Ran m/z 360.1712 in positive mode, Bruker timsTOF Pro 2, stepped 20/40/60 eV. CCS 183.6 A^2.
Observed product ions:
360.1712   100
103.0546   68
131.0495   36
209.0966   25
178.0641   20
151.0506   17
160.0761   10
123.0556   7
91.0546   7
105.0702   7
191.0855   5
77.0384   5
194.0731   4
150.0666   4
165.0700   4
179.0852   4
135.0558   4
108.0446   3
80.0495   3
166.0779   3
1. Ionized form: [M+H]+
2. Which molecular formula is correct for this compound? C22H21N3O2
3. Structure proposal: O=C(c1ccccc1CCc1ccccc1)N1CCc2nc[nH]c(=O)c2C1
